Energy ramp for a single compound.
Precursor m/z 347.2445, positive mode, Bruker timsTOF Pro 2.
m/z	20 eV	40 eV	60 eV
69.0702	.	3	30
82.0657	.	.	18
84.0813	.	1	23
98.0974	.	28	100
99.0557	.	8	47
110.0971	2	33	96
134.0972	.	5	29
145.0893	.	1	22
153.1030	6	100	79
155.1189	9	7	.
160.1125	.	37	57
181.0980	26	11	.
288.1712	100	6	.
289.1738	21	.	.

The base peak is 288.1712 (C16H22N3O2+) when the collision energy is low and 98.0974 (C6H12N+) when it is high.
1. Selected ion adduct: [M+H]+
2. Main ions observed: 288.1712 C16H22N3O2+, 181.0980 C9H13N2O2+, 160.1125 C11H14N+, 153.1030 C8H13N2O+, 145.0893 C10H11N+, 134.0972 C9H12N+, 110.0971 C7H12N+, 99.0557 C4H7N2O+
3. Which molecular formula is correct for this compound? C19H30N4O2
4. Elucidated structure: Cc1ccccc1NC1CCN(C(C)C(=O)NC(=O)NC(C)C)CC1
